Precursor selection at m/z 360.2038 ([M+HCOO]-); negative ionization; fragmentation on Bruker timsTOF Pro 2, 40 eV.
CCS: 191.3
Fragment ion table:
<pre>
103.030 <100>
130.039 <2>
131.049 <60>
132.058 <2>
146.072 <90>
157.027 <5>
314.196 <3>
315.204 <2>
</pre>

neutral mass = 315.2059
neutral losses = CH2O2 (formic acid from the adduct) to 314.196
formula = C17H25N5O
smiles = CCN1CCCC(CNC(=O)CN(C)c2ccc(C#N)cn2)C1
